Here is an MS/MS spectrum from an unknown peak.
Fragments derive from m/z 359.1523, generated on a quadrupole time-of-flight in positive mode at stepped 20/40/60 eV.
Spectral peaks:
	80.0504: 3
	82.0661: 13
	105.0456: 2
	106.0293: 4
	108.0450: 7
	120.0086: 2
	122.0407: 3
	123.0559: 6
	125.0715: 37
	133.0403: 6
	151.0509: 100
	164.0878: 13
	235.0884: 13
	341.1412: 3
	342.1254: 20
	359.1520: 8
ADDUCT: [M+H]+
NEUTRAL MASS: 358.1441
PRECURSOR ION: C18H20FN4O3+
NEUTRAL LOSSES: H3N (ammonia) to 342.1254
FORMULA: C18H19FN4O3
SMILES: Cn1cc(C(N)=O)cc1C(=O)NC1CCCN(c2ccccc2F)C1=O
NAME: N2-[1-(2-fluorophenyl)-2-oxopiperidin-3-yl]-1-methyl-1H-pyrrole-2,4-dicarboxamide
